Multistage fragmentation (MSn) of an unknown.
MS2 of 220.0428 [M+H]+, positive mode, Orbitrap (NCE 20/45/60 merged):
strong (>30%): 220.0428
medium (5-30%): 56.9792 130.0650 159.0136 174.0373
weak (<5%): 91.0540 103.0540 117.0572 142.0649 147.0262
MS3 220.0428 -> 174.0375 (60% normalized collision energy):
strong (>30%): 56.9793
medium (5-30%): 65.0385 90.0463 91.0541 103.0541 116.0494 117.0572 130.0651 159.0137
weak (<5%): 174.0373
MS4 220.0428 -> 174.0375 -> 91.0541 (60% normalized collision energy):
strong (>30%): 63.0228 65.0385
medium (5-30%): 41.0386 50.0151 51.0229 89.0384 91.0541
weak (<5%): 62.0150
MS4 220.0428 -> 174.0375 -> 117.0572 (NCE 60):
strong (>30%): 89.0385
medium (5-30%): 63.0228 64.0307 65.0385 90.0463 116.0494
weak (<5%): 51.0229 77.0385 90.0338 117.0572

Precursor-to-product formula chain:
C11H10NO2S+ -(CH2O2)-> C10H8NS+ -(C3HNS)-> C7H7+
Predicted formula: C11H9NO2S. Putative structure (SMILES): Cc1ccc(-c2nc(C(=O)O)cs2)cc1.
